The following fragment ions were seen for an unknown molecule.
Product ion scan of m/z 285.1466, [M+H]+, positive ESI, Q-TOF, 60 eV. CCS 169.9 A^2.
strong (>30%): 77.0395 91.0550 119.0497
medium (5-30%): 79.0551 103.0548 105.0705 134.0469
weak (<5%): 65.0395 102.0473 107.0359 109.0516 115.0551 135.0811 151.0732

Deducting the [M+H]+ adduct from the precursor gives 285.1466 - 1.0073 = 284.1393 Da.
Formula: C14H16N6O, +2.7 ppm, RDBE 10 (one of 26 candidates at 10 ppm).
Explained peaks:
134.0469 C5H4N5+, loss of C9H13NO
119.0497 C8H7O+, loss of C6H10N6
105.0705 C8H9+, loss of C6H8N6O
103.0548 C8H7+, loss of C6H10N6O
91.0550 C7H7+, loss of C7H10N6O; benzyl/tropylium
79.0551 C6H7+, loss of C8H10N6O
77.0395 C6H5+, loss of C8H12N6O; phenyl
Annotation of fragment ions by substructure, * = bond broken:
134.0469 *c1nc(N)nc2nc[nH]c12
119.0497 *c1ccc(COC)cc1
105.0705 *Cc1ccc(C*)cc1
103.0548 *Cc1ccc(C*)cc1
Record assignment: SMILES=c1cc(COC)ccc1CNc1nc(N)nc2nc[nH]c12; formula=C14H16N6O
